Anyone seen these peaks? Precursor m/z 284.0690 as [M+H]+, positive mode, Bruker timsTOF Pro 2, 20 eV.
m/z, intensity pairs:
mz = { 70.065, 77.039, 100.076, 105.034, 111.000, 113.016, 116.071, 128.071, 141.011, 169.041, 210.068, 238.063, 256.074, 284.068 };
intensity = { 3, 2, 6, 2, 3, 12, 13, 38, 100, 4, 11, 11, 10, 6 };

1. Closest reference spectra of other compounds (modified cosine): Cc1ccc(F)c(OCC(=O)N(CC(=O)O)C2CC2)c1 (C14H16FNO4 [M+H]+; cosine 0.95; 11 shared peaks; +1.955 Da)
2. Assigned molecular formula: C13H14ClNO4
3. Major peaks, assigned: 141.011 C7H6ClO+, 128.071 C6H10NO2+, 116.071 C5H10NO2+
4. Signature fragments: 77.039 = phenyl
5. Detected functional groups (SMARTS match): carboxylic acid, amide, benzene ring, aryl chloride
6. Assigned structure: O=C(O)CN(C(=O)COc1ccccc1Cl)C1CC1
